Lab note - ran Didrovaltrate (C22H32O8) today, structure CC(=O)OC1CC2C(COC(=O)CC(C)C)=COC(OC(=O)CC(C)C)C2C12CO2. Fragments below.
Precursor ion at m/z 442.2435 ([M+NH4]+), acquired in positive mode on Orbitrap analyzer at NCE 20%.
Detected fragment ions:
323.149 <50> "C17H23O6+"
238.108 <12>
191.071 <6> "C11H11O3+"
179.071 <21> "C10H11O3+"
178.087 <7>
161.060 <100> "C10H9O2+"
151.076 <15> "C9H11O2+"
150.092 <9>
149.060 <21> "C9H9O2+"
133.065 <44> "C9H9O+"
131.049 <5> "C9H7O+"
121.065 <6> "C8H9O+"
105.070 <9> "C8H9+"
85.065 <24> "C5H9O+"
74.096 <4>
57.070 <7> "C4H9+"
